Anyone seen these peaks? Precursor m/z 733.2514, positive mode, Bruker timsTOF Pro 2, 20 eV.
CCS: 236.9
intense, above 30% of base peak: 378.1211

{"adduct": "[2M+Na]+", "neutral_mass": "355.1314", "formula": "C14H21N5O4S"}
